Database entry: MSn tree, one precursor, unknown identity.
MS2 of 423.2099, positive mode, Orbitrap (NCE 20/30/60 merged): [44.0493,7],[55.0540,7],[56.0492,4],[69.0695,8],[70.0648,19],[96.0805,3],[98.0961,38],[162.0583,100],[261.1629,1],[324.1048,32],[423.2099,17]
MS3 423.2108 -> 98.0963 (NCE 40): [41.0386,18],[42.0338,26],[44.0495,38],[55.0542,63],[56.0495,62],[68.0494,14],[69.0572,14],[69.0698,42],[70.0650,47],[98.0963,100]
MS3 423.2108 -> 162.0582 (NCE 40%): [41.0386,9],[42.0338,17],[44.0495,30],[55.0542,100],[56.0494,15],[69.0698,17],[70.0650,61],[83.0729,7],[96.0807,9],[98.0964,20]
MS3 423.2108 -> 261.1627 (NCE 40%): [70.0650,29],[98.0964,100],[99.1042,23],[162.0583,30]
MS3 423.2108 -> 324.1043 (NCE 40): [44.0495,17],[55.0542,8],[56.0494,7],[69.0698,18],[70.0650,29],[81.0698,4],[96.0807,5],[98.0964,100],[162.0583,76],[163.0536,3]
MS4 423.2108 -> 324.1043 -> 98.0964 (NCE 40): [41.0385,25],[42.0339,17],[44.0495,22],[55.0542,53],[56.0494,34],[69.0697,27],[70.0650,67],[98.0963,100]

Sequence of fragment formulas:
C17H35N4O4S2+ -(C11H23N3O4S2)-> C6H12N+
C17H35N4O4S2+ -(C11H23N3O2S)-> C6H12NO2S+
C17H35N4O4S2+ -(C6H13N)-> C11H22N3O4S2+ -(C5H10N2O4S2)-> C6H12N+
ADDUCT	[M+H]+
FORMULA	C17H34N4O4S2
SMILES	O=S(=O)(N1CCCCCC1)N1CCCN(S(=O)(=O)N2CCCCCC2)CC1
